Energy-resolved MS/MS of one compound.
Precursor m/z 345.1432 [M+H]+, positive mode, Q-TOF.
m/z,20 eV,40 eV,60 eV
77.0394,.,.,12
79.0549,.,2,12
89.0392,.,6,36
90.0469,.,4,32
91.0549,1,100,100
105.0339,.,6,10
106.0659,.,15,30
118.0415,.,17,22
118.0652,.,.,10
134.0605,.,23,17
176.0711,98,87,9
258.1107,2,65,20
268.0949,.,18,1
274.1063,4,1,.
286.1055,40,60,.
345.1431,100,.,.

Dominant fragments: 286.1055 C14H15F3NO2+; 268.0949 C14H13F3NO+; 258.1107 C13H15F3NO+; 176.0711 C10H10NO2+; 134.0605 C8H8NO+; 118.0415 C8H6O+; 105.0339 C7H5O+; 90.0469 C7H6+
MolecularFormula: C16H19F3N2O3
Give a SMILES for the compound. CC(=O)NCc1ccc(C(=O)N2CCCC(O)(C(F)(F)F)C2)cc1
